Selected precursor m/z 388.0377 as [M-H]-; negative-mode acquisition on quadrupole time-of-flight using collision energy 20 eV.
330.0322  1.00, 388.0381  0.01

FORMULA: C14H16ClN3O6S
FRAGMENTS: 330.0322 C12H13ClN3O4S-
RDBE: 8
GROUPS: carboxylic acid, sulfonamide, urea, benzene ring, piperazine, aryl chloride
SMILES: O=C(O)COc1ccc(S(=O)(=O)N2CCN3C(=O)NCC3C2)cc1Cl
